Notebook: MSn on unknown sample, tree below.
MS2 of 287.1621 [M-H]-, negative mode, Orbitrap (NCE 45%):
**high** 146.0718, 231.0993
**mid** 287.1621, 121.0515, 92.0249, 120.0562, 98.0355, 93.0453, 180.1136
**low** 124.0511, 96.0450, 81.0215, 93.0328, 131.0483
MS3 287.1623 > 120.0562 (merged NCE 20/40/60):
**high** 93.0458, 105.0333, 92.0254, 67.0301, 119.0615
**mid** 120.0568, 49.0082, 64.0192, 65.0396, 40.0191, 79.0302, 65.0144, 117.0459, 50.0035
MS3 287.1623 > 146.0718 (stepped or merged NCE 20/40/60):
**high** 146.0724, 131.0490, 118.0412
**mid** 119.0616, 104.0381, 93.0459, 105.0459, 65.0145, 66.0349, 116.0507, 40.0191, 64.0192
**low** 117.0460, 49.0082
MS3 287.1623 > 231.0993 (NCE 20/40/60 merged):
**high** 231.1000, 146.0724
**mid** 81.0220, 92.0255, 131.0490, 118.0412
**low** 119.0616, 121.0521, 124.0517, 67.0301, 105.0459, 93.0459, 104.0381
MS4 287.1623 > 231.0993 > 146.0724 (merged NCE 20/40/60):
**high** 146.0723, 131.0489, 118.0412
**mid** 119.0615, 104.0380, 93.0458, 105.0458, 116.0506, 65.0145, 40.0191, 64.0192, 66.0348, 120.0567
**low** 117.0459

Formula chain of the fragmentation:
C14H19N6O- -(C4H8)-> C10H11N6O-
Elemental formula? C14H20N6O. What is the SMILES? CN(C(=O)c1n[nH]nc1-c1ccnn1C)C1CC(C)(C)C1.
